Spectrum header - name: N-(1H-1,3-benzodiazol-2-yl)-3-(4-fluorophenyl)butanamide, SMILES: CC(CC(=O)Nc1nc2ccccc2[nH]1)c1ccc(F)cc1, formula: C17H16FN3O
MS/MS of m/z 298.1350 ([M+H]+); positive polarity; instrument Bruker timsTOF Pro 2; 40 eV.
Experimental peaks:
mz:134.0721 int:100.0
mz:123.0612 int:17.6 = C8H8F+
mz:103.0550 int:5.6
mz:92.0500 int:3.3
Ion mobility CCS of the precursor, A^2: 166.5
